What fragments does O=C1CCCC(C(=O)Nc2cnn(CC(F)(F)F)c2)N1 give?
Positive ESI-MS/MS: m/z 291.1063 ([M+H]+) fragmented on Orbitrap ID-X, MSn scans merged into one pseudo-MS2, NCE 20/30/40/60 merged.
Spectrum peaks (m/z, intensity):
98.0599 (100) C5H8NO+, 55.0178 (60) C3H3O+, 291.1064 (24) C11H14F3N4O2+, 166.0587 (21) C5H7F3N3+, 70.0651 (15) C4H8N+, 139.0479 (4), 55.0542 (4) C4H7+
